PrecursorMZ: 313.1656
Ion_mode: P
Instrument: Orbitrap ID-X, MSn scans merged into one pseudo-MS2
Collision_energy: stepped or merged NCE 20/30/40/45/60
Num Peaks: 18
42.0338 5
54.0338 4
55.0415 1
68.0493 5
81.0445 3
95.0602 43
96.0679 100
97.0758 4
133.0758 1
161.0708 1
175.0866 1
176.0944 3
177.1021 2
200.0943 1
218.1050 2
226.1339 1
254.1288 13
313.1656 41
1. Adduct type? [M+H]+
2. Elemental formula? C17H20N4O2
3. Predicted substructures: amide; benzene ring; indole; imidazole
4. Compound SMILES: c1(COc2c(NC(C)=O)c3cccc(C)c3n2C)cncn1C
